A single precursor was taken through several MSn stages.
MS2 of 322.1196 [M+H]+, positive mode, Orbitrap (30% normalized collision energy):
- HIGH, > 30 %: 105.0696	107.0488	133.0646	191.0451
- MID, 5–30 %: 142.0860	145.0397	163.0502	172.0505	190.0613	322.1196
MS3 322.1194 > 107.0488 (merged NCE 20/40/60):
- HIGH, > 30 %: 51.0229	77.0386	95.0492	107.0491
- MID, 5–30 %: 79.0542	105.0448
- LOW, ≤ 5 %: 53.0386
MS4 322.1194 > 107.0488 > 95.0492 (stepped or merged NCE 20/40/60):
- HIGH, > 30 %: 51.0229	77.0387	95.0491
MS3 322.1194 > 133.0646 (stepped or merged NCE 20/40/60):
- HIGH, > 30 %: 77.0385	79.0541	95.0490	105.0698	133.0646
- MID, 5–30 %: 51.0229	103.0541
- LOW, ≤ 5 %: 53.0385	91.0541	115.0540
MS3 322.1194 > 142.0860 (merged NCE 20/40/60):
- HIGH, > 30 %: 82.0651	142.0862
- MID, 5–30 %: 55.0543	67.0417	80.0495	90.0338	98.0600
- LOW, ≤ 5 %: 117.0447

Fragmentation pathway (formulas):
C18H16N3O3+ -(C11H9N3O2)-> C7H7O+ -(C)-> C6H7O+
C18H16N3O3+ -(C9H7N3O2)-> C9H9O+
Elemental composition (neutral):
C18H15N3O3
Q: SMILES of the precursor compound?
O=C(NC1COc2ccccc2C1)c1n[nH]c(=O)c2ccccc12
